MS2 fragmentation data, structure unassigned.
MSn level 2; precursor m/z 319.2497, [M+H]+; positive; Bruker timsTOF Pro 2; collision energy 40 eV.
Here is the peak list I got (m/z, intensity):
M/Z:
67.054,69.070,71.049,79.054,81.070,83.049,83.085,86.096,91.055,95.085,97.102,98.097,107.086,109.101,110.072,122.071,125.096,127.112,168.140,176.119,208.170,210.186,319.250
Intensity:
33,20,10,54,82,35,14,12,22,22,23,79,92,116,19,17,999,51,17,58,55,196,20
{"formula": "C18H30N4O", "smiles": "CCC1CC(CN2CCC(N(C)c3cccnn3)CC2)CCO1"}
